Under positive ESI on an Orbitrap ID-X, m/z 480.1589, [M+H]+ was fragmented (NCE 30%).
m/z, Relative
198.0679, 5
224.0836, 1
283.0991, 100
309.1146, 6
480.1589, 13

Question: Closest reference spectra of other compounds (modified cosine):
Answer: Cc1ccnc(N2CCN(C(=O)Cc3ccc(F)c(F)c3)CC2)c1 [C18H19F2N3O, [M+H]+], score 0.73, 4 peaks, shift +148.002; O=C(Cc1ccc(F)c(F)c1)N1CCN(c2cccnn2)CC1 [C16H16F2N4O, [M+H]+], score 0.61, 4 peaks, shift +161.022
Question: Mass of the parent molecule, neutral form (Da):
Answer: 479.1524
Question: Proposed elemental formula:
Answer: C25H23ClFN5O2
Question: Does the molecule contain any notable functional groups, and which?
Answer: tertiary amine; benzene ring; pyridine; piperazine; aryl fluoride; aryl chloride
Question: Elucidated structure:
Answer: Fc1cccc(-c2noc(-c3ccc(N4CCN(CCOc5ccc(Cl)cc5)CC4)nc3)n2)c1
